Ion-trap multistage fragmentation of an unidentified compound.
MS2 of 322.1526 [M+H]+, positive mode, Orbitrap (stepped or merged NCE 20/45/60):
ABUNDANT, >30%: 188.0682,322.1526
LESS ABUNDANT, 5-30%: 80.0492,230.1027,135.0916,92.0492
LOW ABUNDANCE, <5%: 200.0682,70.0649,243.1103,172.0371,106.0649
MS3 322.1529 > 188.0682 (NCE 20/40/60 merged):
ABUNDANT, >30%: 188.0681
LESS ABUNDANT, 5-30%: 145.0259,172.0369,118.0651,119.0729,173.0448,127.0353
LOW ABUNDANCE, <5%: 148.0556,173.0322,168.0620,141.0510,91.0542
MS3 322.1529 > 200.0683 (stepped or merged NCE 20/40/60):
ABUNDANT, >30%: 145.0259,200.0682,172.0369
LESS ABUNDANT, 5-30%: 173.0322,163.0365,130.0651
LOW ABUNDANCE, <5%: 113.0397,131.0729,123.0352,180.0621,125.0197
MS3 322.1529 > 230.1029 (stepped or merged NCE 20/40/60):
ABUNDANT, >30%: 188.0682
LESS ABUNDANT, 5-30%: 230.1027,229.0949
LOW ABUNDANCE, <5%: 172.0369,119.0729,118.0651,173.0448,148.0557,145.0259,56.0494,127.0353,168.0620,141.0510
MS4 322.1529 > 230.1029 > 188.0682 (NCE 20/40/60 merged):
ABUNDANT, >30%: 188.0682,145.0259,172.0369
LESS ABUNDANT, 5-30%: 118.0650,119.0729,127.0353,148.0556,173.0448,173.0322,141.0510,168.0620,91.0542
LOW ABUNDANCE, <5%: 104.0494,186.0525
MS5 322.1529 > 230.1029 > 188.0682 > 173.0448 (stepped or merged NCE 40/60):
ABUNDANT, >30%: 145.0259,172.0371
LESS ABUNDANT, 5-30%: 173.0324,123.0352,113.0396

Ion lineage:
C17H19F3N3+ -(C8H10N2)-> C9H9F3N+
C17H19F3N3+ -(C7H10N2)-> C10H9F3N+
C17H19F3N3+ -(C6H6N)-> C11H13F3N2+ -(C2H4N)-> C9H9F3N+ -(CH3)-> C8H6F3N+
What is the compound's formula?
C17H18F3N3
Library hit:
1-[(pyridin-4-yl)methyl]-4-[3-(trifluoromethyl)phenyl]piperazine
Assigned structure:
FC(F)(F)c1cccc(N2CCN(Cc3ccncc3)CC2)c1
